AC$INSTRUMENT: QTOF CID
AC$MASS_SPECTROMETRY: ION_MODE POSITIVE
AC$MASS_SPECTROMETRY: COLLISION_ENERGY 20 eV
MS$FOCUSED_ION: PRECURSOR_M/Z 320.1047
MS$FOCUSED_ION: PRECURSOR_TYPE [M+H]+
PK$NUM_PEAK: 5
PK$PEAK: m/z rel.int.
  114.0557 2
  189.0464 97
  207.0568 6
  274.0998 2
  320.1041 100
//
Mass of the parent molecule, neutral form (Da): 319.0968. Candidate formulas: C15H14FN3O4 (+1.8 ppm), C13H19F2N3S2 (-4.5 ppm), C16H15F2N3S (+6.1 ppm), C12H18FN3O4S (-8.7 ppm); 60 CHNOPSFCl formulas within 10 ppm. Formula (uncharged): C15H14FN3O4. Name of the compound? 1-[1-(4-fluorophenyl)-1H-pyrazole-3-carbonyl]-3-hydroxypyrrolidine-3-carboxylic acid. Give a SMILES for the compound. O=C(c1ccn(-c2ccc(F)cc2)n1)N1CCC(O)(C(=O)O)C1.
